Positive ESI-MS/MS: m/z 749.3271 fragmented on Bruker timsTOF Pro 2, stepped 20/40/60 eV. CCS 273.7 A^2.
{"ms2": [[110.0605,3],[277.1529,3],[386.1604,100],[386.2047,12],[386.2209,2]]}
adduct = [2M+Na]+
formula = C20H21N5O2
rdbe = 13
groups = amide; benzene ring; pyridine; pyrrolidine; pyrazole
smiles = Cc1nn(C)c2ncc(C(=O)Nc3cccc(C(=O)N4CCCC4)c3)cc12
